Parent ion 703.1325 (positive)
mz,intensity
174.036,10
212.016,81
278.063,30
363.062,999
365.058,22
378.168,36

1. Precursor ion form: [2M+Na]+
2. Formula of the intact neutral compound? C15H17FN2O2S2
3. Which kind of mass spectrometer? Bruker timsTOF Pro 2
4. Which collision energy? 40 eV
5. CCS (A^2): 250.5
